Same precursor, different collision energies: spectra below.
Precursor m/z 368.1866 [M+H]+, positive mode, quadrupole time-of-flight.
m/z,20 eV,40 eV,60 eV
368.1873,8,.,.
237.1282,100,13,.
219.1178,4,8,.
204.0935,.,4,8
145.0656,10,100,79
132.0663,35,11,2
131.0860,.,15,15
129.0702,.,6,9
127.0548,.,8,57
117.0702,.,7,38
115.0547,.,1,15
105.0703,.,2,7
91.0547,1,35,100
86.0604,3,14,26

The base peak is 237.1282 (C17H17O+) when the collision energy is low and 91.0547 (C7H7+) when it is high.
FRAGMENTS: 237.1282 C17H17O+; 145.0656 C10H9O+; 132.0663 C5H10NO3+; 131.0860 C10H11+; 127.0548 C10H7+; 117.0702 C9H9+; 115.0547 C9H7+; 91.0547 C7H7+
FORMULA: C22H25NO4
SMILES: O=C(O)C1COCCN1C(=O)CC(Cc1ccccc1)Cc1ccccc1
